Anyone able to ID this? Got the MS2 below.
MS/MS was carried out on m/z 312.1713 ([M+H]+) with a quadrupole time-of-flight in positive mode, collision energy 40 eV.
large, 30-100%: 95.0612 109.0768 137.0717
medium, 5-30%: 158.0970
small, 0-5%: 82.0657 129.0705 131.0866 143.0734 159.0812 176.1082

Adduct [M+H]+ -> M = 312.1713 - 1.0073 = 311.1640 Da
Of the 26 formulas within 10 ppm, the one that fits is C18H21N3O2 (+2.1 ppm, RDBE 10).
Breaking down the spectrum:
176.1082 C11H14NO+, loss of C7H8N2O
158.0970 C11H12N+, loss of C7H10N2O2
137.0717 C7H9N2O+, loss of C11H13NO
129.0705 C10H9+, loss of C8H13N3O2
109.0768 C6H9N2+, loss of C12H13NO2
95.0612 C5H7N2+, loss of C13H15NO2
Solution: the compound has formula C18H21N3O2 and SMILES Cn1ccc(CCC(=O)N2CCC3(C2)OCc2ccccc23)n1.
